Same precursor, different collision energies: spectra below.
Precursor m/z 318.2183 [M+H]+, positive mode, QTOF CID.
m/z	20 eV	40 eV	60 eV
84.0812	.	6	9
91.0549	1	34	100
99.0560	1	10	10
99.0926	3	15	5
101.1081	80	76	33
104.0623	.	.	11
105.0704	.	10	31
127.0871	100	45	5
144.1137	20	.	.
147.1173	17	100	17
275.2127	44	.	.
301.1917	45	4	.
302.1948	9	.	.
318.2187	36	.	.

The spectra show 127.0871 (C6H11N2O+) as the strongest signal at low energy, with 91.0549 (C7H7+) taking its place at high energy.
Question: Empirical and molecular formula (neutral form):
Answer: C18H27N3O2
Question: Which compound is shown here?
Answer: 4-[2-(4-butylphenyl)acetyl]-1,4-diazepane-1-carboxamide
Question: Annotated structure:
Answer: CCCCc1ccc(CC(=O)N2CCCN(C(N)=O)CC2)cc1
